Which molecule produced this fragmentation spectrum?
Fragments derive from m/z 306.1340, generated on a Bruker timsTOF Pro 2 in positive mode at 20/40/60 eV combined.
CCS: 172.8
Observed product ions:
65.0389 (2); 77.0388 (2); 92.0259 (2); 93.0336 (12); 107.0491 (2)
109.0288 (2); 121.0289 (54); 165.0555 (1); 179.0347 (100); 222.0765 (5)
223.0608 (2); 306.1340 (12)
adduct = [M+H]+
neutral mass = 305.1263
precursor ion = C16H20NO5+
fragments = 222.0765 C11H12NO4+, 179.0347 C9H7O4+, 121.0289 C7H5O2+, 93.0336 C6H5O+
formula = C16H19NO5
smiles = O=C(O)COc1ccc(C(=O)N2CCOCC3(CC3)C2)cc1
